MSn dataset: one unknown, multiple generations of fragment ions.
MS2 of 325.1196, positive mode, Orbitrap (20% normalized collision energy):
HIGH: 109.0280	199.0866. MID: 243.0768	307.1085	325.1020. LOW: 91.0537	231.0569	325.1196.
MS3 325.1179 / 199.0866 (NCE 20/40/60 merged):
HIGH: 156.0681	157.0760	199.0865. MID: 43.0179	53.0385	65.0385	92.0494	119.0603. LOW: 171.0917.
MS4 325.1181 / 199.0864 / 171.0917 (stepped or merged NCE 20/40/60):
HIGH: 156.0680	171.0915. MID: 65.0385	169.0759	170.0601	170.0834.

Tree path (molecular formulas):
C18H17N2O4+, minus C6H6O3 gives C12H11N2O+, minus CO gives C11H11N2+
ADDUCT: [M+H]+
FORMULA: C18H16N2O4
SMILES: o1c(C)ccc1C(=O)Nc1ccccc1NC(=O)c1ccc(C)o1
